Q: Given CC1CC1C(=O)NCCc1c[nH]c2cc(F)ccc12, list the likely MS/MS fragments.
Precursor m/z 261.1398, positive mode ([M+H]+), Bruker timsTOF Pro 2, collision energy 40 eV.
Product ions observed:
m/e	Abundance
162.072	999
161.064	131
145.046	47
142.066	84
135.061	103
135.048	23
133.045	25
115.055	131
83.050	86
